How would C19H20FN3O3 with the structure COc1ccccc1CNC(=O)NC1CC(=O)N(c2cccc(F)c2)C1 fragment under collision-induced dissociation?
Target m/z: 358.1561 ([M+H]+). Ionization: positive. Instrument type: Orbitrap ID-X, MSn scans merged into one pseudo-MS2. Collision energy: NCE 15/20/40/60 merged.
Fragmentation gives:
358.1574 0.07 (C19H21FN3O3+), 178.0662 0.15 (C10H9FNO+), 121.0646 0.85 (C8H9O+), 119.0603 0.08 (C7H7N2+), 109.0647 0.14 (C7H9O+), 93.0697 0.09 (C7H9+), 91.0541 1.00 (C7H7+), 65.0385 0.71 (C5H5+)
